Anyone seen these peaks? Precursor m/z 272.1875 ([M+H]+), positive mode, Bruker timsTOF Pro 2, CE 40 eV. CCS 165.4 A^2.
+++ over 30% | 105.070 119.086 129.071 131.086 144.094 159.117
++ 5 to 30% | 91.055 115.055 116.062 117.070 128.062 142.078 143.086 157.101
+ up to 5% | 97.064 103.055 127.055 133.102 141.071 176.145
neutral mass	271.1797
precursor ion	C15H22N5+
fragments	159.117 C12H15+, 144.094 C11H12+, 131.086 C10H11+, 129.071 C10H9+, 119.086 C9H11+
diagnostic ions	91.055 = benzyl/tropylium
formula	C15H21N5
rdbe	8
groups	tertiary amine, benzene ring, pyrrolidine
smiles	Cc1cccc(C2CCCN2Cc2nnn(C)n2)c1C
name	5-{[2-(2,3-dimethylphenyl)pyrrolidin-1-yl]methyl}-2-methyl-2H-1,2,3,4-tetrazole
